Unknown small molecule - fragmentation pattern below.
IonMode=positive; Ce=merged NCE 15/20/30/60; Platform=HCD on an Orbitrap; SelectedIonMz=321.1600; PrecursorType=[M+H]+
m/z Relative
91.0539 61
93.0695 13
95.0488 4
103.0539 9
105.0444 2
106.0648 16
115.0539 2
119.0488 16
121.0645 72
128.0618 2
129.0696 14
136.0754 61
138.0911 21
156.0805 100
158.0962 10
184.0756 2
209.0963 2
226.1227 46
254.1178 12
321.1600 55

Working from [M+H]+: M = 321.1600 - 1.0073 = 320.1527 Da.
Of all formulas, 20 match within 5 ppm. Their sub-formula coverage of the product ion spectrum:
C20H20N2O2 +0.8 ppm, 100%
C10H18F2N8O2 +2.0 ppm, 94%
C17H21FN2O3 -2.8 ppm, 100%
C10H21FN8OS -4.9 ppm, 96%
Fragment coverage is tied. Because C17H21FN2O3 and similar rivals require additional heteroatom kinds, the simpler C20H20N2O2 is chosen (+0.8 ppm; RDBE 12).
What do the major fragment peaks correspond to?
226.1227 C15H16NO+, loss of C5H5NO
156.0805 C11H10N+, loss of C9H11NO2
138.0911 C8H12NO+, loss of C12H9NO
136.0754 C8H10NO+, loss of C12H11NO
121.0645 C8H9O+, loss of C12H12N2O
119.0488 C8H7O+, loss of C12H14N2O
106.0648 C7H8N+, loss of C13H13NO2
93.0695 C7H9+, loss of C13H12N2O2
91.0539 C7H7+, loss of C13H14N2O2; benzyl/tropylium
Answer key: N-[2-(4-hydroxyphenyl)ethyl]-2-phenyl-2-(1H-pyrrol-1-yl)acetamide (C20H20N2O2); SMILES O=C(NCCc1ccc(O)cc1)C(c1ccccc1)n1cccc1
